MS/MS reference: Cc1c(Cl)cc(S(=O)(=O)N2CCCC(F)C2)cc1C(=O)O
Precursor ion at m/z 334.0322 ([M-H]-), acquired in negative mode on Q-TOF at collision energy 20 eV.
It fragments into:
Peak m/z,Abundance (%),Ion
166.034,27,C5H9FNO2S-
187.970,2,C7H5ClO2S-
270.036,4,C12H13ClNO2S-
290.042,100,C12H14ClFNO2S-
334.033,14,C13H14ClFNO4S-
